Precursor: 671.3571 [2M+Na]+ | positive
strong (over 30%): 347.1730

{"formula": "C20H24N2O2", "instrument": "Bruker timsTOF Pro 2", "collision_energy": "40 eV", "ccs": "254.1"}
